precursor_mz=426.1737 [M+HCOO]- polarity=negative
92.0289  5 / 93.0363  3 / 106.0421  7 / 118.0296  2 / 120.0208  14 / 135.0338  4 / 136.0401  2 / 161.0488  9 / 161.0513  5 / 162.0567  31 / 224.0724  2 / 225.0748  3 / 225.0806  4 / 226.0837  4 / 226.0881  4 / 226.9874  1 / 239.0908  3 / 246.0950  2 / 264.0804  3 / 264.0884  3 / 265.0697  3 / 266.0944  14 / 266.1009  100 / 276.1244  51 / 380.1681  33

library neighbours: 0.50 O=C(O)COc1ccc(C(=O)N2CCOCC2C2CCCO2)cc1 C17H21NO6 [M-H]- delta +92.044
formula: C20H25F2NO4
neutral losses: CH2O2 (formic acid from the adduct) to 380.1681
smiles: CC(C)(C)OC(=O)COc1ccc(C(=O)NC2CC3(C2)CC(F)(F)C3)cc1
instrument: Bruker timsTOF Pro 2
collision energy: 40 eV
ccs: 206.4
